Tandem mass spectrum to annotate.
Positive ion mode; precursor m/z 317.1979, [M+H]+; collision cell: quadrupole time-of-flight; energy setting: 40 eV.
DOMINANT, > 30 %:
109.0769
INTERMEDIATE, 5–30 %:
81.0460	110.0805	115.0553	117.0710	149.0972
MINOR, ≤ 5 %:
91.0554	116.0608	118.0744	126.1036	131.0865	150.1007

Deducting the [M+H]+ adduct from the precursor gives 317.1979 - 1.0073 = 316.1906 Da.
Even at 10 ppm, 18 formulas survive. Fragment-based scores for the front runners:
C17H24N4O2 +2.2 ppm, 96%
C10H21FN10O +7.1 ppm, 90%
C12H22F2N8 -9.3 ppm, 92%
C15H23F3N4 +9.9 ppm, 92%
C17H24N4O2 (+2.2 ppm, RDBE 8) gives the best fit to the product ions.
Fragment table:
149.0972 C10H13O+, loss of C7H12N4O
117.0710 C9H9+, loss of C8H16N4O2
115.0553 C9H7+, loss of C8H18N4O2
109.0769 C6H9N2+, loss of C11H16N2O2
81.0460 C4H5N2+, loss of C13H20N2O2
These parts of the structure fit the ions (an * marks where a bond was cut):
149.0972 *C(C)(COC)c1ccccc1
117.0710 *CC(*)(C)c1ccccc1
115.0553 *CC(*)(C)c1ccccc1
109.0769 *Cc1ccn(CC)n1
Spectrum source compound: CCn1ccc(CNC(=O)NC(C)(COC)c2ccccc2)n1, C17H24N4O2.
